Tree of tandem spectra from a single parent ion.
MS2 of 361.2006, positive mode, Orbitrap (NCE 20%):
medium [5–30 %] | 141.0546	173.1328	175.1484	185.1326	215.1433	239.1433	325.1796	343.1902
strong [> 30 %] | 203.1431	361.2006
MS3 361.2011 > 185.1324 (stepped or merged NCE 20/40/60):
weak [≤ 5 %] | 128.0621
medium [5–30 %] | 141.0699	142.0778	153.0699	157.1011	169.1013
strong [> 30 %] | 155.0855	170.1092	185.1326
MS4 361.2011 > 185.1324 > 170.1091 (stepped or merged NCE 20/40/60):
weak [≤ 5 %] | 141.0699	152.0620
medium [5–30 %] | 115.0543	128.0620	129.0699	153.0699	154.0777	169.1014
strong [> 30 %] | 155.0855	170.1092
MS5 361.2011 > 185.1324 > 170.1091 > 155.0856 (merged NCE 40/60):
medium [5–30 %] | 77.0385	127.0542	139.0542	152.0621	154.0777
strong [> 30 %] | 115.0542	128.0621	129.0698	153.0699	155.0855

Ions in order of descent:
C21H29O5+ -(C7H12O5)-> C14H17+ -(CH3)-> C13H14+ -(CH3)-> C12H11+
What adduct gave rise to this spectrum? [M+H]+
Which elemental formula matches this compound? C21H28O5
Putative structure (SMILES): CC1CC(=O)C2=C(O1)OC1(C)CCC3C(C)(C)C4OC4C(=O)C3(C)C1C2
